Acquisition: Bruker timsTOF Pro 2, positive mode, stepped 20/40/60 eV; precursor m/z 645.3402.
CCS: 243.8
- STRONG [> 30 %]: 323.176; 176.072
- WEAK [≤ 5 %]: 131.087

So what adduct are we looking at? [2M+H]+
Based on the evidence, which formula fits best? C20H22N2O2
Note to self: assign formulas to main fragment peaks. 323.176 C20H23N2O2+; 176.072 C10H10NO2+
Annotated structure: O=C(c1cccc(C(=O)N(C)C)c1)N1CCCC1c1ccccc1
Structure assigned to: N,N-dimethyl-3-(2-phenylpyrrolidine-1-carbonyl)benzamide
